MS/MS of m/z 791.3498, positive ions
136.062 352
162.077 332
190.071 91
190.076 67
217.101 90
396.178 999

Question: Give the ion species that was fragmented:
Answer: [2M+H]+
Question: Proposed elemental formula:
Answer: C19H21N7O3
Question: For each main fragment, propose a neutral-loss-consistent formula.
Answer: 396.178 C19H22N7O3+, 162.077 C7H8N5+, 136.062 C5H6N5+
Question: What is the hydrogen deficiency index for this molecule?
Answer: 13
Question: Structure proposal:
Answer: COc1cc(NC(=O)C(C)n2cnc3c(N)ncnc32)ccc1N1CCCC1=O
Question: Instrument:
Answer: Bruker timsTOF Pro 2
Question: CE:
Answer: 60 eV
Question: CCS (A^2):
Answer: 266.2
